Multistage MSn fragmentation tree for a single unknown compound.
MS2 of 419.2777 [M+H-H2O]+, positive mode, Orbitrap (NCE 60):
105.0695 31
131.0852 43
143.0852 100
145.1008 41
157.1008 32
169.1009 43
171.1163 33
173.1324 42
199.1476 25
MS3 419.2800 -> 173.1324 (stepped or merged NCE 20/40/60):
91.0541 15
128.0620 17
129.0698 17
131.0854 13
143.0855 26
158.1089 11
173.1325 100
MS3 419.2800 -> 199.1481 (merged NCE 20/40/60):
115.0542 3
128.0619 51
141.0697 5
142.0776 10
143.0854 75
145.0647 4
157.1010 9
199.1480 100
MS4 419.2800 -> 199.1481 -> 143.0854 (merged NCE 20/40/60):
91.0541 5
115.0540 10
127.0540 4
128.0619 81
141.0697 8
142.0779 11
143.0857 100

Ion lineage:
C25H39O5+ -(C12H22O5)-> C13H17+
C25H39O5+ -(C10H20O5)-> C15H19+ -(C4H8)-> C11H11+
What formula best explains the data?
C25H40O6
Structure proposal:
CCC(C)(C)C(=O)OC1CC(C)C=C2C=CC(C)C(CCC(O)CC(O)CC(=O)O)C21
Name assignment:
Simvastatin acid
